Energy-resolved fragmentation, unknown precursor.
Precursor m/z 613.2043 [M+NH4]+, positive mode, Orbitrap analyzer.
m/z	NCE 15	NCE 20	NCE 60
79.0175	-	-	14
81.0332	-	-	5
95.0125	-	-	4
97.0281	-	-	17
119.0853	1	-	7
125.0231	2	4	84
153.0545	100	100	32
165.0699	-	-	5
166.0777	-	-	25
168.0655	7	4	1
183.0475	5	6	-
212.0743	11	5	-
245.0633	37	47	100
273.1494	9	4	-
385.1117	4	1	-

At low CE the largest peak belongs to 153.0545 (C8H9O3+); by high CE, 245.0633 (C14H13O2S+) is largest.
1. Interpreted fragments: 245.0633 C14H13O2S+; 212.0743 C10H14NO2S+; 166.0777 C13H10+; 153.0545 C8H9O3+; 125.0231 C6H5O3+; 97.0281 C5H5O2+; 79.0175 C5H3O+
2. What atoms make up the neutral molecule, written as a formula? C31H33NO7S2
3. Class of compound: Benzenoids > Benzene and substituted derivatives > Biphenyls and derivatives
4. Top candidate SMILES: CCOC(=O)c1ccc(CN(Cc2ccc(-c3cccc(S(C)(=O)=O)c3)cc2)S(=O)(=O)c2c(C)cc(C)cc2C)o1
